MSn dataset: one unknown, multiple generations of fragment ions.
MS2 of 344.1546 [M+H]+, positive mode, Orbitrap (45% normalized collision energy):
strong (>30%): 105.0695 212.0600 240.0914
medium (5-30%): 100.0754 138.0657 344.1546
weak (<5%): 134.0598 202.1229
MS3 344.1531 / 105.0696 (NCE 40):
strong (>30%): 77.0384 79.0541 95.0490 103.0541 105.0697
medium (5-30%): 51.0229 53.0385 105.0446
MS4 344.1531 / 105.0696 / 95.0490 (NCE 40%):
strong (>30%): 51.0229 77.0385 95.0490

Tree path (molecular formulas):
C17H22N5OS+, minus C9H13N5OS gives C8H9+
Question: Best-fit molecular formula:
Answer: C17H21N5OS
Question: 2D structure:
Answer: n1c(OC)c(-c2nnc(SCCc3ccccc3)n2CC)cn1C
